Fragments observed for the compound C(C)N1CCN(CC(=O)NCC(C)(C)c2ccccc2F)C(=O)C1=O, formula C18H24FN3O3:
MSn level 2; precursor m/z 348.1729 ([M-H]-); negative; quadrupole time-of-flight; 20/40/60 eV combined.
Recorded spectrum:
82.030 <103> 146.097 <245> 146.101 <130> 153.066 <75> 153.068 <43> 153.073 <40> 181.062 <1000> 328.166 <532>
